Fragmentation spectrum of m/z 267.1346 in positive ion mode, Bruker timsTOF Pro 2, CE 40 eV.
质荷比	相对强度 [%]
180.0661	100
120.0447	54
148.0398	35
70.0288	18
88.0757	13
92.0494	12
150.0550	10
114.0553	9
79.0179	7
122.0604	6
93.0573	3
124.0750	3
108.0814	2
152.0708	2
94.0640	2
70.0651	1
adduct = [M+H]+
neutral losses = C4H9NO (morpholine) to 180.0661
formula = C13H18N2O4
smiles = COC(=O)c1c(C)[nH]c(C(=O)N2CCOCC2)c1C
name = methyl 2,4-dimethyl-5-(morpholine-4-carbonyl)-1H-pyrrole-3-carboxylate
